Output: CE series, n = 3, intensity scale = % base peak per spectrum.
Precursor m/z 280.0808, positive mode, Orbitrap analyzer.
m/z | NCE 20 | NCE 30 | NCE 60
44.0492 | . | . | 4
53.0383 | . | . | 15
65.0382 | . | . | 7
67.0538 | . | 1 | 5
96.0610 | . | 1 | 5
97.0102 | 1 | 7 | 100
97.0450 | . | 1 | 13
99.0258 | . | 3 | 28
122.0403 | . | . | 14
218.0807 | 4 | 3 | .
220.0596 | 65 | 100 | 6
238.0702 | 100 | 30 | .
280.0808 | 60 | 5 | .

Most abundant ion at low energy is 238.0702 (C10H13BNO3S+); at high energy it is 97.0102 (C5H5S+).
Adduct: [M+H-H2O]+
Formula: C12H16BNO5S
Smiles: O=C(O)CC1CCC(NC(=O)Cc2cccs2)B(O)O1
Name: Vaborbactam
